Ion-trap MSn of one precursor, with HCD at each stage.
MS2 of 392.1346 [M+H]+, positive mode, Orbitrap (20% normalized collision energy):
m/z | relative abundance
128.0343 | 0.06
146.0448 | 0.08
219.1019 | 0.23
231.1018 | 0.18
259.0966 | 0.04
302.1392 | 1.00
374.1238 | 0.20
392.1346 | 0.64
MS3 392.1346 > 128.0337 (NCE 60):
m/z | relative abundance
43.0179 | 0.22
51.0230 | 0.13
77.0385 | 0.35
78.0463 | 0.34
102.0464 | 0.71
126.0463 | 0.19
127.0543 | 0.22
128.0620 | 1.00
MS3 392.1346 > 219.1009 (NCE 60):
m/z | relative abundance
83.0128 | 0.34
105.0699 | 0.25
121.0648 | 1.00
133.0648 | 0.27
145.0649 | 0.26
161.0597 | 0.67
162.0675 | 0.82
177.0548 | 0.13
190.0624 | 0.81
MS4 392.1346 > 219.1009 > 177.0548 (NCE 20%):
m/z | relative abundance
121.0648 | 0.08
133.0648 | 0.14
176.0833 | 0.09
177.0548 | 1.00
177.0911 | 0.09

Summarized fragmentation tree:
C19H22NO8+ -(C14H16O5)-> C5H6NO3+
C19H22NO8+ -(C6H7NO5)-> C13H15O3+ -(C3H6)-> C10H9O3+
1. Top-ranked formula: C19H21NO8
2. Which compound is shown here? EiM07-16913
3. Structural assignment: CCCc1cc(=O)oc2c(C)c(OCC(=O)NC(CC(=O)O)C(=O)O)ccc12
